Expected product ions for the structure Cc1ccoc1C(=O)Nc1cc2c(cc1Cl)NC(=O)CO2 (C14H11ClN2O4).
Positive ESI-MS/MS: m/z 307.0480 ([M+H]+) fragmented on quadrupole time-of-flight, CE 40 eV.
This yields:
high [over 30%]: 109.0287 | mid [5 to 30%]: 169.0171, 197.0115 | low [up to 5%]: 81.0333, 135.0556
Collision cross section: 167.1
